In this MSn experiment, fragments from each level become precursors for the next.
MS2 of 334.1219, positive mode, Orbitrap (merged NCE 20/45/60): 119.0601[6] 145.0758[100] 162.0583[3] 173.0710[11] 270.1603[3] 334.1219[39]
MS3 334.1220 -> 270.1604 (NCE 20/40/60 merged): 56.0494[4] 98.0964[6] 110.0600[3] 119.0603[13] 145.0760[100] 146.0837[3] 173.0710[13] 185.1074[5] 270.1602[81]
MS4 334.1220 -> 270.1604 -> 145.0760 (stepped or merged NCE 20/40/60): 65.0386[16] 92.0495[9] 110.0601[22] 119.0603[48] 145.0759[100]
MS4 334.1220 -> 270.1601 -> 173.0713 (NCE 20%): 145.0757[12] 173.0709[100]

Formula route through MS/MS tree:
C16H20N3O3S+ -(O2S)-> C16H20N3O+ -(C7H11NO)-> C9H9N2+
C16H20N3O3S+ -(O2S)-> C16H20N3O+ -(C6H11N)-> C10H9N2O+
How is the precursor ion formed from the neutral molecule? [M+H]+
Candidate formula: C16H19N3O3S
Deduced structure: Cc1cccn2cc(CC(=O)N3CC4CS(=O)(=O)CC4C3)nc12
